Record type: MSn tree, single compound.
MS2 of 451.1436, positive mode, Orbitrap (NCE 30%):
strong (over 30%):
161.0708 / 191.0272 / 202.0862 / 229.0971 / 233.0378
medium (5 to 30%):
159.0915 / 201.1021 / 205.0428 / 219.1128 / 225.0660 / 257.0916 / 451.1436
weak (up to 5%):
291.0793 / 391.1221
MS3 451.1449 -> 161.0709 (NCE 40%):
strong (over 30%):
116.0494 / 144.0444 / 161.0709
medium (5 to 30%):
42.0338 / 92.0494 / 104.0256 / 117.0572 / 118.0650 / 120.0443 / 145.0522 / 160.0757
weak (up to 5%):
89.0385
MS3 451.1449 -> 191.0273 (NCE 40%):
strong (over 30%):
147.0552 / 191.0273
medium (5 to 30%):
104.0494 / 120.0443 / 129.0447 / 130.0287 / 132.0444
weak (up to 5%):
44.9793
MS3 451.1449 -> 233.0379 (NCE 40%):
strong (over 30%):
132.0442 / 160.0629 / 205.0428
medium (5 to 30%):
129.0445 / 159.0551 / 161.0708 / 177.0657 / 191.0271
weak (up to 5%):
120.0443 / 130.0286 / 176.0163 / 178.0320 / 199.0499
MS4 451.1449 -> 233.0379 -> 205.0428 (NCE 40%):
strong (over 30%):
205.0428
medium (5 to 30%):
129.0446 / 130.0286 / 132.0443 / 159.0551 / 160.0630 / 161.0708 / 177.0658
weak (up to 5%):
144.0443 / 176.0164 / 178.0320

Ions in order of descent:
C23H23N4O4S+ -(C14H14N2O3S)-> C9H9N2O+
C23H23N4O4S+ -(C14H16N2O3)-> C9H7N2OS+
C23H23N4O4S+ -(C12H14N2O2)-> C11H9N2O2S+ -(CO)-> C10H9N2OS+
Adduct: [M+H]+
Formula: C23H22N4O4S
Smiles: COC(=O)C(Cc1c[nH]c2ccccc12)NC(=O)CSCc1nc(=O)c2ccccc2[nH]1
